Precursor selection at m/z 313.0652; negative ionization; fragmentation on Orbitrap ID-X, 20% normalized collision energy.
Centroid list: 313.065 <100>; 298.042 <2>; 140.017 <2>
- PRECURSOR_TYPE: [M-H]-
- Which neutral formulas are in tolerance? C16H14N2O3S (-0.1 ppm), C14H16F2N2S2 (+0.6 ppm), C14H16FO5P (+1.7 ppm), C11H15ClN6OS (+2.6 ppm), C11H9F3N6O2 (-4.6 ppm); 35 CHNOPSFCl formulas within 5 ppm
- What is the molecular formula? C16H14N2O3S
- In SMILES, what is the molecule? COc1ccc2oc(-c3csc(NC(=O)C4CC4)n3)cc2c1
